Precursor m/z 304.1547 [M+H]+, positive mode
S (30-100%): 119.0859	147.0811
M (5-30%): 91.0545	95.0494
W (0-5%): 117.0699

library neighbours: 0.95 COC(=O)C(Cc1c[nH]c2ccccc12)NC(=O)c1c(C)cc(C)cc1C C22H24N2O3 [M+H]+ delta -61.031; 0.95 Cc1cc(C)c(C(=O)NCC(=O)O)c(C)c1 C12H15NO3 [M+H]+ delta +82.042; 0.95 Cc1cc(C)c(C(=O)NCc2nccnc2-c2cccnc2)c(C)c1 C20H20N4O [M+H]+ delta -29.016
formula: C17H21NO4
precursor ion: C17H22NO4+
diagnostic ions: 91.0545 = benzyl/tropylium
smiles: Cc1cc2c(cc1C)C(C(=O)NC1(CC(=O)O)CCC1)CO2
instrument: Bruker timsTOF Pro 2
collision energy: 40 eV
ccs: 169.7
